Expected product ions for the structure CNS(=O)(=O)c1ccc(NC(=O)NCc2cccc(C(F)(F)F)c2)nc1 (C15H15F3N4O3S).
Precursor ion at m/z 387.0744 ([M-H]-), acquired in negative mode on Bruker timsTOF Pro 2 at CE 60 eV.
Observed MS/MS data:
- dominant, over 30%: 92.0383 93.0466 108.0332
- intermediate, 5 to 30%: 155.9994 186.0347
- minor, up to 5%: 91.0305 92.9885
Ion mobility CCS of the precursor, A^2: 191.2
